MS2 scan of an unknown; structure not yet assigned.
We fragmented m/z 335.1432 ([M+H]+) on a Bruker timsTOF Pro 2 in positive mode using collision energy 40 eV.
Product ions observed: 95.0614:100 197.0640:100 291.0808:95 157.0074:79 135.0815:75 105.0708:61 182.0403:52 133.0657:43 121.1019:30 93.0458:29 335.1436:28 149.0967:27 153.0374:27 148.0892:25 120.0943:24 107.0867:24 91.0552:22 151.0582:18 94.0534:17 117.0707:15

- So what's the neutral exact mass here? 334.1351
- Which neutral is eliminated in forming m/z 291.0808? C3H8
- Formula: C17H22N2O3S
- Identify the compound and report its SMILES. CCOc1cc(C)c(C(C)C)cc1S(=O)(=O)Nc1ccncc1
